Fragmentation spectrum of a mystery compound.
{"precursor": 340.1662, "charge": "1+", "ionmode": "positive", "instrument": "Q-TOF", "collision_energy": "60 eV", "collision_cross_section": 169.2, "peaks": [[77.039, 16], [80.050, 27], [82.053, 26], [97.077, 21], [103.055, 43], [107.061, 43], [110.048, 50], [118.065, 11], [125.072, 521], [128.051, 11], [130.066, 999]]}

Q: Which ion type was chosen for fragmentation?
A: [M+H]+
Q: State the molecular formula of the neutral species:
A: C19H21N3O3
Q: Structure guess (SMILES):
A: c1ccn(C)c(=O)c1NC(=O)CCC1CN(C(C)=O)c2ccccc21
